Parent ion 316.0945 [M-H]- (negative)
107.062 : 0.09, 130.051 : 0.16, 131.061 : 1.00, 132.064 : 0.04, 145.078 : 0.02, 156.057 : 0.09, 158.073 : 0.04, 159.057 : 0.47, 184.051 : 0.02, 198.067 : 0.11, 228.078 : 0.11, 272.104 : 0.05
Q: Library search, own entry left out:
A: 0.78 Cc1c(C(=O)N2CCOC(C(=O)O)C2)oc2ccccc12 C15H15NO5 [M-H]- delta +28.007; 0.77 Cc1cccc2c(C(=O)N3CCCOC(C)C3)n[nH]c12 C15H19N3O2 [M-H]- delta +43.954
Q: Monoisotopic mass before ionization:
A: 317.1012
Q: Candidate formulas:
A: C9H21Cl2N5O3 (-1.2 ppm), C15H15N3O5 (+1.9 ppm), C13H20FN3OS2 (-4.4 ppm); 50 CHNOPSFCl formulas within 10 ppm
Q: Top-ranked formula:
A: C15H15N3O5
Q: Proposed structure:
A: Cc1ccn2c(=O)c(C(=O)N3CCOC(C(=O)O)C3)cnc2c1
Q: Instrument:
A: Bruker timsTOF Pro 2
Q: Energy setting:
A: 40 eV
Q: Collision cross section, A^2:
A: 178.3
